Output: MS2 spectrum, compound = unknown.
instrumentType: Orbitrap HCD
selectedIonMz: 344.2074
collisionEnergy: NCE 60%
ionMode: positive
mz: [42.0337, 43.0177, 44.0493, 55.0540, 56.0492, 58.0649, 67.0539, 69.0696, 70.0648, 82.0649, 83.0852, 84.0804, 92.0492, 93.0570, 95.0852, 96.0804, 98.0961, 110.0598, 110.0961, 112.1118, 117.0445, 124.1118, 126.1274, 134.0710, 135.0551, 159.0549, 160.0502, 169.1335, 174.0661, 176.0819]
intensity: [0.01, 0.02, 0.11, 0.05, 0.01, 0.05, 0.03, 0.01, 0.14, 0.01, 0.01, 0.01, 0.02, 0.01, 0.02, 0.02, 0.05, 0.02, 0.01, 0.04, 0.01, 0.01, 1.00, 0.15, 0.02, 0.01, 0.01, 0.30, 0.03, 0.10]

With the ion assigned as [M+H]+, the free molecule has mass 344.2074 - 1.0073 = 343.2001.
Formula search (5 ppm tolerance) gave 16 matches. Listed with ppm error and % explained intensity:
C13H26ClN9 +0.4 ppm, 85%
C18H25N5O2 -2.0 ppm, 100%
C9H27FN9O2P -2.4 ppm, 90%
The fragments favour C18H25N5O2 (-2.0 ppm; RDBE 9).
The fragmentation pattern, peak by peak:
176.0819 C9H10N3O+, loss of C9H16N2O
169.1335 C9H17N2O+, loss of C9H9N3O
134.0710 C7H8N3+, loss of C11H18N2O2
126.1274 C8H16N+, loss of C10H10N4O2
98.0961 C6H12N+, loss of C12H14N4O2
70.0648 C4H8N+, loss of C14H18N4O2
58.0649 C3H8N+, loss of C15H18N4O2
55.0540 C4H7+, loss of C14H19N5O2
44.0493 C2H6N+, loss of C16H20N4O2
Our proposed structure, Cc1nc(-c2cccc(NC(=O)NCCC3CCN(C)CC3)c2)no1, matches the formula C18H25N5O2.
